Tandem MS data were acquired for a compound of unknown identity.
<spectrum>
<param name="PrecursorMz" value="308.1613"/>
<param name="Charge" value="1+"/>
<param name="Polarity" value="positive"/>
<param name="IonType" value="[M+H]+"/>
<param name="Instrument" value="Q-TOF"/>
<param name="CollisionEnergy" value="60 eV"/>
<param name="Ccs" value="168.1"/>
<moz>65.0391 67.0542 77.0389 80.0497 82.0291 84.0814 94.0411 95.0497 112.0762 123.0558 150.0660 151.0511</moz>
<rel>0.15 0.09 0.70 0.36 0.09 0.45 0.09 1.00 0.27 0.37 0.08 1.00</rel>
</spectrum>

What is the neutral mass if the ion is [M+H]+? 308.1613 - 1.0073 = 307.1540 Da.
Only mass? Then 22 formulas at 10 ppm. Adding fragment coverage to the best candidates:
C16H17N7 -1.7 ppm, 78%
C15H21N3O4 +2.7 ppm, 100%
C13H26NO5P -2.7 ppm, 83%
C13H18FN7O -5.4 ppm, 100%
C15H22ClN5 -7.7 ppm, 78%
Equal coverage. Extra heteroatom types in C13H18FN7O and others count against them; C15H21N3O4 stands (+2.7 ppm, RDBE 7).
Taking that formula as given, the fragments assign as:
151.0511 C7H7N2O2+, loss of C8H15NO2
123.0558 C6H7N2O+, loss of C9H15NO3
112.0762 C6H10NO+, loss of C9H12N2O3
95.0497 C6H7O+, loss of C9H15N3O3
84.0814 C5H10N+, loss of C10H12N2O4; tetrahydropyridinium (piperidine type)
82.0291 C4H4NO+, loss of C11H18N2O3
80.0497 C5H6N+, loss of C10H16N2O4
77.0389 C6H5+, loss of C9H17N3O4
65.0391 C5H5+, loss of C10H17N3O4
Each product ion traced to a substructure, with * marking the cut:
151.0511 *C(=O)c1c(C)c(C)n[nH]c1=O
123.0558 *c1c(C)c(C)n[nH]c1=O
84.0814 *C1CCCN(*)C1
80.0497 *C1CCCN(*)C1
These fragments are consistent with ethyl 1-(5,6-dimethyl-3-oxo-2,3-dihydropyridazine-4-carbonyl)piperidine-3-carboxylate, C15H21N3O4 (c1(C(=O)N2CCCC(C(=O)OCC)C2)c(C)c(C)n[nH]c1=O).
